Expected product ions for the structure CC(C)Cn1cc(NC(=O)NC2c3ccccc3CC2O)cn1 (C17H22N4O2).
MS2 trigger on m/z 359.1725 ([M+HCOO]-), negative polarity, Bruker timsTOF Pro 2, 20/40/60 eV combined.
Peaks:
(130.066 59) <C9H8N->,(146.061 13) <C9H8NO->,(148.077 36) <C9H10NO->,(156.047 4) <C10H6NO->
(164.083 9) <C8H10N3O->,(174.056 32) <C10H8NO2->,(295.157 98) <C17H19N4O->,(313.167 100) <C17H21N4O2->
CCS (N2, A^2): 194.4
